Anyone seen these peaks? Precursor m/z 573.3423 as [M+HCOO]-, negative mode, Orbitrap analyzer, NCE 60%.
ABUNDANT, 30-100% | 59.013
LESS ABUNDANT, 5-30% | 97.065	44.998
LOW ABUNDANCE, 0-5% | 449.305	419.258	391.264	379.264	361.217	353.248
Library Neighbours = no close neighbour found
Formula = C32H48O6
Class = Prenol lipids
Smiles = CC(=O)OC(CC(C)C1=C2CC(O)C3C4(C)CCC(=O)C(C)(C)C4CCC3(C)C2(C)CC1=O)C1OC1(C)C
Name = Alisol C monoacetate
Main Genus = Alisma
